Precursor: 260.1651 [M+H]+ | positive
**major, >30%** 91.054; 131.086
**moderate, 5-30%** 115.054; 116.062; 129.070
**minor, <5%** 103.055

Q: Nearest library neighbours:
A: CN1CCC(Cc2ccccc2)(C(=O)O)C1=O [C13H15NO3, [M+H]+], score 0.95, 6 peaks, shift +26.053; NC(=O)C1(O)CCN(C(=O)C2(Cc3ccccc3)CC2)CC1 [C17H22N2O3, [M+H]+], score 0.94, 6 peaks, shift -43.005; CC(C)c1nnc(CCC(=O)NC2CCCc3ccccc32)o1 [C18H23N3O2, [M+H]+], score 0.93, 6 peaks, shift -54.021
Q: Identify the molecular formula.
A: C16H21NO2
Q: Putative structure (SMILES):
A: CN(CC1CC1c1ccccc1)C1CC(C(=O)O)C1
Q: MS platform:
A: Bruker timsTOF Pro 2
Q: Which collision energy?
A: 40 eV
Q: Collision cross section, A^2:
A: 162.6
